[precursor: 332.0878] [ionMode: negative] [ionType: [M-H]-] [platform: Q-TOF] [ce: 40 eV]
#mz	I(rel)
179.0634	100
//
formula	C16H16FN3O2S
fragments	179.0634 C9H8FN2O-
smiles	c1cc(NC(=O)C2CSCN2C(=O)c2cc[nH]c2C)ccc1F
